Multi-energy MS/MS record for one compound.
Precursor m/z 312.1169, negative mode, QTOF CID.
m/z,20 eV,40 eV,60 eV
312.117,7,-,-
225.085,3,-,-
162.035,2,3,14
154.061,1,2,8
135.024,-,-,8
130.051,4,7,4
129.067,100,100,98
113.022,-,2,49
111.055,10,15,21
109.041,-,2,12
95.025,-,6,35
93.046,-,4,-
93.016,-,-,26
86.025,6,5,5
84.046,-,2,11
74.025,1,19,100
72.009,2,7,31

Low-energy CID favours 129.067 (C5H9N2O2-), whereas high-energy CID favours 74.025 (C2H4NO2-).
Q: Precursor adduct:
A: [M-H]-
Q: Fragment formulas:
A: 129.067 C5H9N2O2-; 113.022 C6H3F2-; 111.055 C5H7N2O-; 109.041 C5H5N2O-; 95.025 C4H3N2O-; 84.046 C4H6NO-; 74.025 C2H4NO2-; 72.009 C2H2NO2-
Q: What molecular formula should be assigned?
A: C14H17F2N3O3
Q: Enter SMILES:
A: CC(NC(=O)N1CCOC(C(N)=O)C1)c1cccc(F)c1F
Q: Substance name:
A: N4-[1-(2,3-difluorophenyl)ethyl]morpholine-2,4-dicarboxamide
